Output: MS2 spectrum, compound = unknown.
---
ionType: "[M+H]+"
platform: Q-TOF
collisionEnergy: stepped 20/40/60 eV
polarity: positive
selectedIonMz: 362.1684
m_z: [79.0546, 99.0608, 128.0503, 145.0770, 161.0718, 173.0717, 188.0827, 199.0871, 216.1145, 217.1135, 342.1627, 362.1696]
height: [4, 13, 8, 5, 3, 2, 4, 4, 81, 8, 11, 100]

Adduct [M+H]+ -> M = 362.1684 - 1.0073 = 361.1611 Da
Taking C19H21F2N3O2 from the 67 candidates at 10 ppm (+2.6 ppm error, RDBE 10).
Interpreting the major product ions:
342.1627 C19H21FN3O2+, loss of hydrogen fluoride (FH)
199.0871 C12H11N2O+, loss of C7H11F2NO
128.0503 C6H7FNO+, loss of C13H15FN2O
99.0608 C6H8F+, loss of C13H14FN3O2
79.0546 C6H7+, loss of C13H15F2N3O2
Compound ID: 2-(4,4-difluorocyclohexaneamido)-N-ethylquinoline-4-carboxamide; molecular formula C19H21F2N3O2; SMILES CCNC(=O)c1cc(NC(=O)C2CCC(F)(F)CC2)nc2ccccc12
